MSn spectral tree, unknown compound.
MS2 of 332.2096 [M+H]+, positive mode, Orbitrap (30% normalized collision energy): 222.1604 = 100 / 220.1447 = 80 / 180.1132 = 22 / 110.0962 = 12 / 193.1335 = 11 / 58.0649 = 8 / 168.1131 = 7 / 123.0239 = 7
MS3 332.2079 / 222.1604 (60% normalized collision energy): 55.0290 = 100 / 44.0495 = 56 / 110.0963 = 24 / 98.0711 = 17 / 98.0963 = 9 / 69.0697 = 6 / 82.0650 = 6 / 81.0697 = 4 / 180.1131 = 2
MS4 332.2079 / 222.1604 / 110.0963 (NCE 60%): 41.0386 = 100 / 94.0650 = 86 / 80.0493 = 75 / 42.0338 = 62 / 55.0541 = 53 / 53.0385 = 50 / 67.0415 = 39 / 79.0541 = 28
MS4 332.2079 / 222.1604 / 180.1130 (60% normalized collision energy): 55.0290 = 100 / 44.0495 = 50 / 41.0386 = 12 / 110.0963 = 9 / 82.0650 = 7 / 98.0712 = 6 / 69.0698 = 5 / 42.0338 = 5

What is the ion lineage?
C17H26N5O2+, minus C5H6N2O gives C12H20N3O+, minus C5H8N2O gives C7H12N+
C17H26N5O2+, minus C5H6N2O gives C12H20N3O+, minus C3H6 gives C9H14N3O+
1. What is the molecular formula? C17H25N5O2
2. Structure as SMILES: C(Oc1ncc(C)cn1)C1CCCN(Cc2nc(C(C)C)no2)C1
